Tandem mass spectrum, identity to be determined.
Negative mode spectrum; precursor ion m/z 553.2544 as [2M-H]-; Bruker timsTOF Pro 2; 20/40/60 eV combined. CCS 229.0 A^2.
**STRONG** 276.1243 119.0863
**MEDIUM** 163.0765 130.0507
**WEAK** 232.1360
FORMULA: C15H19NO4
SMILES: O=C(C(CC)c1ccccc1)N1CCOCC1C(=O)O
